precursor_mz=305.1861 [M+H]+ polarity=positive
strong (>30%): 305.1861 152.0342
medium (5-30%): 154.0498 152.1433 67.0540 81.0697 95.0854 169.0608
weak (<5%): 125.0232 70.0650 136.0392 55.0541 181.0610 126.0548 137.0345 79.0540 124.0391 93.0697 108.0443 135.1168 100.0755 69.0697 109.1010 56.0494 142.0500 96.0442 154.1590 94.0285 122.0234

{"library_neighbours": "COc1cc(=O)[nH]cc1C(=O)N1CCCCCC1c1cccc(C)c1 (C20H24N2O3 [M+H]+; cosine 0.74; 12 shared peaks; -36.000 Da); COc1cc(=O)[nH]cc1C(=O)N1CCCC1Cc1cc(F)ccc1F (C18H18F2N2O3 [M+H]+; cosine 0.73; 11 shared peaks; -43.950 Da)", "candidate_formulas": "C17H24N2O3 (+0.4 ppm), C15H26F2N2S (+1.1 ppm), C10H24N8OS (-1.8 ppm), C12H25ClN6O (+3.2 ppm), C12H24F4N2O2 (+4.7 ppm); 7 CHNOPSFCl formulas within 5 ppm", "formula": "C17H24N2O3", "diagnostic_ions": "70.0650 = pyrrolinium (proline/pyrrolidine immonium)", "groups": "amide, methoxy, pyridine, pyrrolidine", "smiles": "COc1cc(=O)[nH]cc1C(=O)N1CCCC1C1CCCCC1", "instrument": "Orbitrap ID-X", "collision_energy": "stepped or merged NCE 20/45/60"}
